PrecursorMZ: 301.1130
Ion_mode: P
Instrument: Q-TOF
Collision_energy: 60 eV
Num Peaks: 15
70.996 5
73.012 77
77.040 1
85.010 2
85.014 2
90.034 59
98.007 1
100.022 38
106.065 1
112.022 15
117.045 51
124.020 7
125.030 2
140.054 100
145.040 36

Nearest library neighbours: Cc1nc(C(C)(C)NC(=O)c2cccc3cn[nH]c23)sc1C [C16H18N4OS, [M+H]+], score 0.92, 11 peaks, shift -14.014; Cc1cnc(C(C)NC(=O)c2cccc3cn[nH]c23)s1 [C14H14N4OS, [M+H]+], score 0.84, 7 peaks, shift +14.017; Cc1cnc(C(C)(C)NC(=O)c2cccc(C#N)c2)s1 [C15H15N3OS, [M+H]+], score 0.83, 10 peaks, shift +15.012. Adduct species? [M+H]+. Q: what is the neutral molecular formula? C15H16N4OS. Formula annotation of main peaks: 145.040 C8H5N2O+, 140.054 C7H10NS+, 117.045 C7H5N2+, 100.022 C4H6NS+. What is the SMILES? Cc1cnc(C(C)(C)NC(=O)c2cccc3cn[nH]c23)s1. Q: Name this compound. N-[2-(5-methyl-1,3-thiazol-2-yl)propan-2-yl]-1H-indazole-7-carboxamide.
